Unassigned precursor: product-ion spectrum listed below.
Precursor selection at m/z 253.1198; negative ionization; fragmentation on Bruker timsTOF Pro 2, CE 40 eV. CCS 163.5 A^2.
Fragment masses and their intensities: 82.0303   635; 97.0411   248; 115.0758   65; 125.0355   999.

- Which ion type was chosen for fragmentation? [M-H]-
- Which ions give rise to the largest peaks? 125.0355 C5H5N2O2-; 115.0758 C6H11O2-; 97.0411 C4H5N2O-; 82.0303 C4H4NO-
- Ion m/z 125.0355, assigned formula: C5H5N2O2-
- Which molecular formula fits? C12H18N2O4
- How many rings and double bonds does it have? 5
- Substructure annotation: carboxylic acid; amide
- Give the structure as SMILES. Cc1ocnc1C(=O)NCC(CC(C)C)C(=O)O
